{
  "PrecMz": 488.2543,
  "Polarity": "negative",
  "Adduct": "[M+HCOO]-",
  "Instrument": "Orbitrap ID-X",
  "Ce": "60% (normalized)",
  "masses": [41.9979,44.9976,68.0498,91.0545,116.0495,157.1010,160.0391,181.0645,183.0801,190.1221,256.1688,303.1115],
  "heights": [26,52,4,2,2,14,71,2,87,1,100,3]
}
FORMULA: C28H33N3O2
SMILES: CCCCN1C(=O)c2ccccc2C(C(=O)NCCc2c[nH]c3ccccc23)C12CCCC2
NAME: EiM08-30567
